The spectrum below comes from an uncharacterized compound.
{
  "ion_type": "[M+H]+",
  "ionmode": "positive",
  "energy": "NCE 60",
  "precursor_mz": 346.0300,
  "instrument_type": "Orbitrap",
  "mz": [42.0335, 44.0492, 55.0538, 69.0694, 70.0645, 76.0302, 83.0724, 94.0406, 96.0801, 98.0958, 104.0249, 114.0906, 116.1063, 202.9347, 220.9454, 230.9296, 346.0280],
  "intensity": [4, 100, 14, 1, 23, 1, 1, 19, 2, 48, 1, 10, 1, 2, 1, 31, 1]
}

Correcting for [M+H]+, the parent compound comes out at 346.0300 - 1.0073 = 345.0227 Da.
Allowing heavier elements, C13H16INO2 fits at +0.4 ppm (RDBE 6).
Fragment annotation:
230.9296 C7H4IO+, loss of C6H13NO
98.0958 C6H12N+, loss of C7H5IO2
94.0406 C6H6O+, loss of C7H11INO
70.0645 C4H8N+, loss of C9H9IO2
44.0492 C2H6N+, loss of C11H11IO2
Structure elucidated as CN1CCC(OC(=O)c2ccccc2I)CC1; its formula is C13H16INO2.
